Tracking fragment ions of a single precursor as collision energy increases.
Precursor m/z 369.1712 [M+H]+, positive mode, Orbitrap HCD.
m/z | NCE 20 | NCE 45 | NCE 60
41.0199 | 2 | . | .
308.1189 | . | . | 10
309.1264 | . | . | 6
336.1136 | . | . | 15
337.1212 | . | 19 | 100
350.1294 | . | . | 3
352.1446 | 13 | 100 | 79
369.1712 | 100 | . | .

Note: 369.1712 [C23H21N4O+] is the top peak at low CE, replaced by 337.1212 [C22H15N3O+] once the energy is high.
- Which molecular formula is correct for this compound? C23H20N4O
- Assign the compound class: Quinoline carboxamides
- SMILES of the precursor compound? c1(Nc2c(C(N)=O)cnc3cc(-c4ccncc4)ccc23)ccc(C)c(C)c1
- Compound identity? cFMS Receptor Inhibitor II
